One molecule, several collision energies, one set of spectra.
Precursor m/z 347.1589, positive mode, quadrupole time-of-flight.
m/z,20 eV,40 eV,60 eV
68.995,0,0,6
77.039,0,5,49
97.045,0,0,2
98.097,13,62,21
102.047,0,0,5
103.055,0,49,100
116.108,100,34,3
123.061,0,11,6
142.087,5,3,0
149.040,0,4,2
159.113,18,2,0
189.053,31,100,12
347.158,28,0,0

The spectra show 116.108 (C6H14NO+) as the strongest signal at low energy, with 103.055 (C8H7+) taking its place at high energy.
ADDUCT	[M+H]+
FRAGMENTS	189.053 C9H8F3O+; 159.113 C7H15N2O2+; 116.108 C6H14NO+; 103.055 C8H7+; 98.097 C6H12N+; 77.039 C6H5+
FORMULA	C16H21F3N2O3
SMILES	CC1CN(C(=O)NC(C)c2ccc(OC(F)(F)F)cc2)CC(C)O1
